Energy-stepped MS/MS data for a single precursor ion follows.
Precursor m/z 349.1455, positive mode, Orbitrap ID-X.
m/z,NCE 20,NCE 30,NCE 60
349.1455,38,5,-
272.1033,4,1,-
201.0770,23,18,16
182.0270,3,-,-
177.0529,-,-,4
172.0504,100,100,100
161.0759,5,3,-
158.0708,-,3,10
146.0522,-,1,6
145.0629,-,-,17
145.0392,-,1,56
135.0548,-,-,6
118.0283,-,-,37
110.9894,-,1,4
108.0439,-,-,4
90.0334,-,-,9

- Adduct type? [M+H]+
- Identify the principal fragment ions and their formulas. 201.0770 C10H9N4O+; 172.0504 C9H6N3O+; 145.0629 C8H7N3+; 118.0283 C7H4NO+
- Which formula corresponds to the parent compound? C20H17FN4O
- SMILES: O=C(c1ccc(-n2cncn2)cc1)N1CC=C(c2ccc(F)cc2)CC1
